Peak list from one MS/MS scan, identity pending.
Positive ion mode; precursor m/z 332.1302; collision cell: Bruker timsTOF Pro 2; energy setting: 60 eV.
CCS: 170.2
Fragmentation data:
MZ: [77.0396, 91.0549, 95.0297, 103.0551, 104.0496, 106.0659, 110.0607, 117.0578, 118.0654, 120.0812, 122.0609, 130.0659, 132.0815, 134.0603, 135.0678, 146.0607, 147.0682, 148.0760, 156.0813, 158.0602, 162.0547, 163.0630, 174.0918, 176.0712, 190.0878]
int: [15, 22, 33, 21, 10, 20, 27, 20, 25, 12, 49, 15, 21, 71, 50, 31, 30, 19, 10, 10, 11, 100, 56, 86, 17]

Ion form [M+H]+; neutral M computed as 332.1302 - 1.0073 = 331.1229.
formula_candidates=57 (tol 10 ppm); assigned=C18H18FNO4; error=+2.8 ppm; rdbe=10
Product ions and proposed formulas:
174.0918 C11H12NO+, loss of C7H7FO3
163.0630 C9H9NO2+, loss of C9H10FO2
148.0760 C9H10NO+, loss of C9H9FO3
147.0682 C9H9NO+, loss of C9H10FO3
135.0678 C8H9NO+, loss of C10H10FO3
134.0603 C8H8NO+, loss of C10H11FO3
118.0654 C8H8N+, loss of C10H11FO4
117.0578 C8H7N+, loss of C10H12FO4
95.0297 C6H4F+, loss of C12H15NO4
Substructure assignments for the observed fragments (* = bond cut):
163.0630 *Oc1ccc2c(c1)NC(=O)CC2
148.0760 *c1ccc2c(c1)NC(=O)CC2
147.0682 *c1ccc2c(c1)NC(=O)CC2
95.0297 *c1ccc(F)cc1
Solution: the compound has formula C18H18FNO4 and SMILES c1(F)ccc(OCC(O)COc2ccc3c(c2)NC(=O)CC3)cc1.
